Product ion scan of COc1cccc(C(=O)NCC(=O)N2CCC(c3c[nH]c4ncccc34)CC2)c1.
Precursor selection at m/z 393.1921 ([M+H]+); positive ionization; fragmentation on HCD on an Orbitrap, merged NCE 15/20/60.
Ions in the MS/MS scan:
> 30 % at m/z 135.0438 [C8H7O2+], 202.1343 [C12H16N3+].
5–30 % at m/z 56.0493 [C3H6N+], 84.0805 [C5H10N+], 119.0602 [C7H7N2+], 125.0594, 192.0660 [C10H10NO3+].
≤ 5 % at m/z 55.0540 [C4H7+], 95.0488 [C6H7O+], 121.0649, 185.1071 [C12H13N2+], 393.1928 [C22H25N4O3+].
